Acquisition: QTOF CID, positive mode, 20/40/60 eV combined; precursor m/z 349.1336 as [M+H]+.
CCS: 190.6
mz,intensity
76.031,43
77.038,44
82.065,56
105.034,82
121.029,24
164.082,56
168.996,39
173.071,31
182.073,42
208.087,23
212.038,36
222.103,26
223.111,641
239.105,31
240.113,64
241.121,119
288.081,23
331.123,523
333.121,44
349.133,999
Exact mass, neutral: 348.1256
Which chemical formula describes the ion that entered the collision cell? C16H21N4O3S+
What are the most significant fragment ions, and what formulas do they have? 331.123 C16H19N4O2S+; 240.113 C14H14N3O+; 182.073 C11H8N3+; 168.996 C7H5O3S+; 164.082 C8H10N3O+; 105.034 C7H5O+; 77.038 C6H5+; 76.031 C6H4+
m/z 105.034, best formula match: C7H5O+
Which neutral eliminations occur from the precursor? H2O (water) to 331.123
Any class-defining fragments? 105.034 = benzoyl; 77.038 = phenyl
Assigned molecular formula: C16H20N4O3S
What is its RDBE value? 9
List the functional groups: amide, sulfonamide, benzene ring, pyrazole
Propose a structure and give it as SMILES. CN(C)S(=O)(=O)c1cccc(C(=O)Nc2cc(C3CC3)n(C)n2)c1
